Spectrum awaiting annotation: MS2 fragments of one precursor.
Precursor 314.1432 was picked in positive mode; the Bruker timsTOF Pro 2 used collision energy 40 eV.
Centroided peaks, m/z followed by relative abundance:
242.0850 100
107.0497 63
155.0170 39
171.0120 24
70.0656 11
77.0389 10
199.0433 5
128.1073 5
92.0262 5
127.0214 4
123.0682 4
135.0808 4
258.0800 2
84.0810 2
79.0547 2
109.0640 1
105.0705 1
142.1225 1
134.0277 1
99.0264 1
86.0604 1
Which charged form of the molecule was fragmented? [M+H]+. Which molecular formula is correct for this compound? C15H23NO4S. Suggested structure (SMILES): COc1cccc(S(=O)(=O)CCN2CCOCC2(C)C)c1.
